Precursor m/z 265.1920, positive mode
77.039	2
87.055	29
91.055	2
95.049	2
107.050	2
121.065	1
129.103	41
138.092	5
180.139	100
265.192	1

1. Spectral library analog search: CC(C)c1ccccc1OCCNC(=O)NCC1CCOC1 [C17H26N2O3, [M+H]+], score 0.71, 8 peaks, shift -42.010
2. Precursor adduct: [M+H]+
3. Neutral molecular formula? C15H24N2O2
4. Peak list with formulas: 180.139 C11H18NO+, 138.092 C8H12NO+, 129.103 C6H13N2O+, 87.055 C3H7N2O+
5. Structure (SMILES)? CC(C)NC(=O)NCCOc1ccccc1C(C)C
6. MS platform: Bruker timsTOF Pro 2
7. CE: 20/40/60 eV combined
8. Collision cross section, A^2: 167.3
